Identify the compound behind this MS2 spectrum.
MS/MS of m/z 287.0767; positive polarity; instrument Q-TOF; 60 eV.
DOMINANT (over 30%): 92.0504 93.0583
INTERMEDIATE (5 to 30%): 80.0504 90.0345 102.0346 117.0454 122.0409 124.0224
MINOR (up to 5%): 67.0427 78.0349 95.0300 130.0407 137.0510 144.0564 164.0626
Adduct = [M+H]+
Neutral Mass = 286.0688
Precursor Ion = C14H12FN4S+
Fragments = 124.0224 C6H6NS+, 92.0504 C6H6N+, 80.0504 C5H6N+
Formula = C14H11FN4S
Rdbe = 11
Groups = thioether, benzene ring, pyridine, aryl fluoride
Smiles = Fc1ccccc1-c1nnc(SCc2cccnc2)[nH]1
